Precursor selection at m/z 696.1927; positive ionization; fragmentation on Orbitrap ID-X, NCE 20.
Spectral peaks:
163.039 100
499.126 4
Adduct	[M+NH4]+
Formula	C34H30O15
Class	Organooxygen compounds / Alcohols and polyols
Np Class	Shikimates and Phenylpropanoids > Phenylpropanoids (C6-C3)
Smiles	O=C(C=Cc1ccc(O)c(O)c1)OC1CC(O)(C(=O)O)CC(OC(=O)C=Cc2ccc(O)c(O)c2)C1OC(=O)C=Cc1ccc(O)c(O)c1
Name	3,4,5-tricaffeoylquinic acid
Reported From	Ipomoea batatas, Artemisia annua
